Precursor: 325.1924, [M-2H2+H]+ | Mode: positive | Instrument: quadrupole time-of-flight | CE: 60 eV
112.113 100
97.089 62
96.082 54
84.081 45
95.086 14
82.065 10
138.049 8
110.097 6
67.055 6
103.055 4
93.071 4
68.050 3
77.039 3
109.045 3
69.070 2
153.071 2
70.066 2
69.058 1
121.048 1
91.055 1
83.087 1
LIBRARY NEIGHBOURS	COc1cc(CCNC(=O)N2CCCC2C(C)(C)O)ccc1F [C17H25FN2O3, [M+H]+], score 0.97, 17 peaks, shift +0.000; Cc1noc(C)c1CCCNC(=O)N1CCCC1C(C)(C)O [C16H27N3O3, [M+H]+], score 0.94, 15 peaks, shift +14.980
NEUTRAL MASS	328.2151
FORMULA	C20H28N2O2
PRECURSOR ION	C20H25N2O2+
FRAGMENTS	112.113 C7H14N+, 97.089 C6H11N+, 96.082 C6H10N+, 84.081 C5H10N+, 82.065 C5H8N+
SMILES	COc1ccc2cc(CN(CCO)C3CCN(C)CC3)ccc2c1
